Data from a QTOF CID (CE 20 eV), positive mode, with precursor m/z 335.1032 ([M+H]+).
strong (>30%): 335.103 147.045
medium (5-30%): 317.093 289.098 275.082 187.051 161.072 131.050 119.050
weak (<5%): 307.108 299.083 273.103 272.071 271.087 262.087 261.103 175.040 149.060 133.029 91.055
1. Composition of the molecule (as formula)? C19H14N2O4
2. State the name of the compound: N-[3-(1,3-oxazol-5-yl)phenyl]-1-oxo-3,4-dihydro-1H-2-benzopyran-3-carboxamide
3. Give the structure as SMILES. O=C1OC(C(=O)Nc2cccc(-c3cnco3)c2)Cc2ccccc21
